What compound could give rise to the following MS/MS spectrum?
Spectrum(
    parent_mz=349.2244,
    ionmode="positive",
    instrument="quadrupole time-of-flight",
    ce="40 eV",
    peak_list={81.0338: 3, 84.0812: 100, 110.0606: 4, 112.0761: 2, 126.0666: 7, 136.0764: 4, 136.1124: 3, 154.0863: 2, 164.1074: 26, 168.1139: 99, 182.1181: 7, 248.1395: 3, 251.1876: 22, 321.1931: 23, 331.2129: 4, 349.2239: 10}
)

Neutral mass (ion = [M+H]+): 349.2244 - 1.0073 = 348.2171 Da.
21 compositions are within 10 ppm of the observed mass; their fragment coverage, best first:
C18H28N4O3 +2.8 ppm, 100%
C12H29N8O2P +5.8 ppm, 100%
C11H25FN10O2 +7.3 ppm, 93%
C11H28N10OS +0.9 ppm, 92%
C16H27F3N4O +9.8 ppm, 88%
Tied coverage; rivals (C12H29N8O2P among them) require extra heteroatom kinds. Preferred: C18H28N4O3, +2.8 ppm, RDBE 7.
Product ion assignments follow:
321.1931 C16H25N4O3+, loss of ethylene (C2H4)
251.1876 C13H23N4O+, loss of C5H6O2
182.1181 C10H16NO2+, loss of C8H13N3O
168.1139 C8H14N3O+, loss of C10H15NO2
164.1074 C10H14NO+, loss of C8H15N3O2
126.0666 C5H8N3O+, loss of C13H21NO2
84.0812 C5H10N+, loss of C13H19N3O3; tetrahydropyridinium (piperidine type)
Fragment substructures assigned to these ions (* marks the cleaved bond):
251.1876 *N1CCCC(n2ncc(N(C)C(C)C)cc2=O)C1
182.1181 *C1CCCN(C(=O)C2(O)CCC2)C1
168.1139 *n1ncc(N(C)C(C)C)cc1=O
164.1074 *C1CCCN(C(=O)C2(*)CCC2)C1
Annotation: CC(C)N(C)c1cnn(C2CCCN(C(=O)C3(O)CCC3)C2)c(=O)c1, C18H28N4O3
